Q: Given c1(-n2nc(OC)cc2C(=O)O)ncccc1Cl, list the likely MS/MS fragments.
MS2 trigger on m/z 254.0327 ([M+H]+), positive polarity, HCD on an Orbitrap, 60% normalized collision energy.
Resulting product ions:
         Ion m/z    abundance (%)              ion
          76.018               10           C5H2N+
         104.049                8
         111.995               18         C5H3ClN+
         113.002               28
         128.013               10
         130.005               66
         137.998               36
         138.010              100
         139.018               14
         153.021               76
         193.003               11       C8H4ClN3O+
         195.019               11       C8H6ClN3O+
